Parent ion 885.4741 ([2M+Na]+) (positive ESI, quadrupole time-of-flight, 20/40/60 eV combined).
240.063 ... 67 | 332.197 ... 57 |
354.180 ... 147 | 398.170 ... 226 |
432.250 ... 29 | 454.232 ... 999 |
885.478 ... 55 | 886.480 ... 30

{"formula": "C23H33N3O5", "fragments": "454.232 C23H33N3NaO5+; 398.170 C19H25N3NaO5+; 354.180 C18H25N3NaO3+; 332.197 C18H26N3O3+; 240.063 C12H11NNaO3+", "smiles": "CC(C)(C)OC(=O)N1CCCCC1CNC(=O)C(=O)N1CCc2ccccc2C1CO"}
